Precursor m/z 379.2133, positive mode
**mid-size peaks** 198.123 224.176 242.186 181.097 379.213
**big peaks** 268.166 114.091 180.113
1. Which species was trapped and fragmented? [M+H]+
2. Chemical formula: C19H27FN4O3
3. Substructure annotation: amide; urea; benzene ring; piperidine; aryl fluoride
4. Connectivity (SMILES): C(=O)(Nc1ccccc1F)N1CCCC(C(=O)NCCNC(=O)C(C)C)C1
5. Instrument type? Orbitrap ID-X
6. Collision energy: NCE 20
